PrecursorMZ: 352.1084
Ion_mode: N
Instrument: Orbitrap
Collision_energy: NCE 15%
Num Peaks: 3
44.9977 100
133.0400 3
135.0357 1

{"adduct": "[M+HCOO]-", "formula": "C13H17N5O2S", "groups": "sulfonamide, pyridine, pyrrolidine, pyrimidine", "smiles": "CN(C1CCN(c2ncnc3ncccc23)C1)S(C)(=O)=O"}
